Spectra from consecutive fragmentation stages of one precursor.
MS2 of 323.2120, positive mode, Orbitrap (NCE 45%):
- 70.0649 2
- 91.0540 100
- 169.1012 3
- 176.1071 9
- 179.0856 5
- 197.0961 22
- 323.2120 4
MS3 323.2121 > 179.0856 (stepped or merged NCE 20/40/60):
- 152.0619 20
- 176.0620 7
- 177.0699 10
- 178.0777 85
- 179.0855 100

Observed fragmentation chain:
C21H27N2O+ -(C7H16N2O)-> C14H11+
Precursor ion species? [M+H]+. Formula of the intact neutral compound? C21H26N2O. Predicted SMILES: c1ccc(COc2ccccc2CNC2CN3CCC2CC3)cc1.
